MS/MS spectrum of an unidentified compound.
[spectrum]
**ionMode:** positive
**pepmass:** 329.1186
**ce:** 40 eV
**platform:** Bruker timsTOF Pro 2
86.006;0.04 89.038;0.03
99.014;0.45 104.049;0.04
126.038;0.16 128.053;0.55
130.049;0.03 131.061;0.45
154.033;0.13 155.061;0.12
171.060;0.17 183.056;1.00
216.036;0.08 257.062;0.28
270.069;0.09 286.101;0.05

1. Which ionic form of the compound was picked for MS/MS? [M+H]+
2. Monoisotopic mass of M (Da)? 328.1106
3. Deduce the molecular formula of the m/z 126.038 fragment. C6H8NS+
4. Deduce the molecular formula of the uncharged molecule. C15H16N6OS
5. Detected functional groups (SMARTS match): amide; benzene ring; thiazole
6. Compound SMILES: CCCc1ncc(C(=O)NCc2ccc(-c3nnn[nH]3)cc2)s1
